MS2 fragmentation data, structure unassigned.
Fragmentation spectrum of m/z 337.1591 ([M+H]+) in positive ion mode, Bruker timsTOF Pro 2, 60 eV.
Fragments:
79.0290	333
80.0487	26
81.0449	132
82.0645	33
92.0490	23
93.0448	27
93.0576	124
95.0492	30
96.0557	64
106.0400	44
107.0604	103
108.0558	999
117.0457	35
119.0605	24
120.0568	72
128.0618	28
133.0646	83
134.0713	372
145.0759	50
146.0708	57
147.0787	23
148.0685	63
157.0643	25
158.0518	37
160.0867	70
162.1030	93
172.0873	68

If [M+H]+ is correct, the neutral compound is 337.1591 - 1.0073 = 336.1518 Da.
Formula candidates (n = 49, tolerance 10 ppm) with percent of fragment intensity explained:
C17H22ClFN4 +0.4 ppm, 100%
C15H18F2N6O +2.4 ppm, 100%
C17H24N2O3S +3.2 ppm, 100%
C15H21FN6S -4.2 ppm, 100%
C18H17FN6 +5.8 ppm, 100%
Same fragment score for C15H18F2N6O and C18H17FN6; reported formula C15H18F2N6O (error +2.4 ppm, RDBE 9).
Diagnostic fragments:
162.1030 C9H12N3+, loss of C6H7F2N3O
160.0867 C9H10N3+, loss of C6H9F2N3O
134.0713 C7H8N3+, loss of C8H11F2N3O
108.0558 C5H6N3+, loss of C10H13F2N3O
107.0604 C6H7N2+, loss of C9H12F2N4O
81.0449 C4H5N2+, loss of C11H14F2N4O
79.0290 C4H3N2+, loss of C11H16F2N4O
Which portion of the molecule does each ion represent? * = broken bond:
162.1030 *C1CCN(c2cnccn2)CC1
160.0867 *C1CCN(c2cnccn2)CC1
81.0449 *c1cnccn1
79.0290 *c1cnccn1
The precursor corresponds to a C15H18F2N6O species with structure O=C(Nc1ccn(CC(F)F)n1)C1CCN(c2cnccn2)CC1.
